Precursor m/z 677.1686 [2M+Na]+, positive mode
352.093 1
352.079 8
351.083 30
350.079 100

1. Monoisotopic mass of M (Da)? 327.0889
2. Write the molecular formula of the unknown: C13H17N3O5S
3. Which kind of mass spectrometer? Bruker timsTOF Pro 2
4. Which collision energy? 20/40/60 eV combined
5. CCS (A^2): 233.2
